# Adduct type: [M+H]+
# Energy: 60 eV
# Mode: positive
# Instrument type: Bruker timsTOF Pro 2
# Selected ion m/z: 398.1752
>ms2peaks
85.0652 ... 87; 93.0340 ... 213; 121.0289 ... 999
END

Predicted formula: C18H27N3O5S. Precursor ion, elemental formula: C18H28N3O5S+. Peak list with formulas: 121.0289 C7H5O2+, 93.0340 C6H5O+, 85.0652 C5H9O+. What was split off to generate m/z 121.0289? C11H23N3O3S. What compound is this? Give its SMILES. N1(S(=O)(=O)N(C)C)CCN(C(=O)c2ccc(OCC3CCCO3)cc2)CC1.
